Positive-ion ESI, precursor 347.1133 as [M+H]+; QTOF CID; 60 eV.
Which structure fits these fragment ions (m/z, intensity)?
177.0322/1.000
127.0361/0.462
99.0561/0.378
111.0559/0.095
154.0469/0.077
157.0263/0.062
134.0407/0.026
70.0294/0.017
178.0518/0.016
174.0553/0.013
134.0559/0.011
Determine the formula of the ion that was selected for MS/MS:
C14H15F4N4O2+
The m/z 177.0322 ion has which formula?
C8H5F4+
Which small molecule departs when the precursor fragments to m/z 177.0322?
C6H10N4O2
Composition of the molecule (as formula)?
C14H14F4N4O2
Can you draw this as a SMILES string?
Cc1noc(CCNC(=O)NCc2ccc(F)cc2C(F)(F)F)n1
